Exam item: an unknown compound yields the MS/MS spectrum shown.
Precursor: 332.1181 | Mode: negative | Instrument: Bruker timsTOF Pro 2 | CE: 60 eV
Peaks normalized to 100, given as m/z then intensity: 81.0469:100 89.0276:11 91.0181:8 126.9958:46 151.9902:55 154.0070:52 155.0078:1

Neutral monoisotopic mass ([M-H]-): 332.1181 + 1.0073 = 333.1254 Da
Formula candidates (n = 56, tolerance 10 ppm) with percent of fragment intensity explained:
C10H20ClN9S +0.9 ppm, 100%
C12H17F2N5O4 +1.5 ppm, 100%
C17H20ClN3O2 +2.9 ppm, 100%
C16H20N3O3P +3.4 ppm, 100%
C12H21Cl2N7 +5.5 ppm, 100%
Candidates C17H20ClN3O2 and C12H21Cl2N7 explain the spectrum equally; C17H20ClN3O2 is correct (+2.9 ppm, RDBE 9).
What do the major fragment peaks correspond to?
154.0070 C7H5ClNO-, loss of C10H14N2O
151.9902 C7H3ClNO-, loss of C10H16N2O
126.9958 C6H4ClO-, loss of C11H15N3O
91.0181 C6H3O-, loss of C11H16ClN3O
89.0276 C6H3N-, loss of C11H16ClN2O2
81.0469 C4H5N2-, loss of C13H14ClNO2
Bond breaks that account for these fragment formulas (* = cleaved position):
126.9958 *Oc1c(*)cccc1Cl
81.0469 *n1ccnc1C
Solution: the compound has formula C17H20ClN3O2 and SMILES Cc1nccn1CCCC(=O)NC1CCOc2c(Cl)cccc21.
